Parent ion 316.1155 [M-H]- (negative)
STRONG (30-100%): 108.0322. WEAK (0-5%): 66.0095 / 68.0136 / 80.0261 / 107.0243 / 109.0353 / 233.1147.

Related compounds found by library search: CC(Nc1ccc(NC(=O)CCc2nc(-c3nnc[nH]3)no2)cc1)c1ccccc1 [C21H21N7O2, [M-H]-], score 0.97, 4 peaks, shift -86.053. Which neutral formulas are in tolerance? C9H20FN3O8 (-2.1 ppm), C13H15N7O3 (-2.7 ppm), C15H24ClNO2S (+3.6 ppm), C12H22ClF2NO4 (+7.0 ppm), C11H22F2NO5P (+7.6 ppm); 47 CHNOPSFCl formulas within 10 ppm. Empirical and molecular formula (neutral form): C13H15N7O3. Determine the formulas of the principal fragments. 108.0322 C3H2N5-. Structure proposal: CC(C)CC(NC(=O)c1ccon1)c1nc(-c2nnc[nH]2)no1. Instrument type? Bruker timsTOF Pro 2. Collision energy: 40 eV. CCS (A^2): 240.6.
